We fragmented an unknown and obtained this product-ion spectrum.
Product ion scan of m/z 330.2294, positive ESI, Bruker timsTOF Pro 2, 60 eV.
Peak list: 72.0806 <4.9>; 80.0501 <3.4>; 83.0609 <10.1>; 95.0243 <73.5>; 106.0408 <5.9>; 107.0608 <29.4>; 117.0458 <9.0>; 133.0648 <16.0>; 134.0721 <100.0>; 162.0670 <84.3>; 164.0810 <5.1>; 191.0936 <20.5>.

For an [M+H]+ ion, the uncharged species has mass 330.2294 - 1.0073 = 329.2221 Da.
There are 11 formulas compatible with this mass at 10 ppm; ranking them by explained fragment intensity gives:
C18H27N5O +1.7 ppm, 99%
C15H28FN5O2 -1.8 ppm, 33%
C16H32N3O2P -3.3 ppm, 33%
C18H27N5O explains the most fragment signal, so it is taken as the formula (+1.7 ppm, 8 rings plus double bonds).
Top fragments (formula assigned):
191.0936 C9H11N4O+, loss of C9H17N
162.0670 C8H8N3O+, loss of C10H20N2
134.0721 C7H8N3+, loss of C11H20N2O
117.0458 C7H5N2+, loss of C11H23N3O
106.0408 C5H4N3+, loss of C13H24N2O
Interpreted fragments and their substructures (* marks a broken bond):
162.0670 *C(=O)c1cnc(C2CC2)nc1N
134.0721 *c1cnc(C2CC2)nc1N
117.0458 *c1cnc(C2CC2)nc1*
The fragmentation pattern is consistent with CC1(N2CCCC2)CCN(C(=O)c2cnc(C3CC3)nc2N)CC1, formula C18H27N5O.
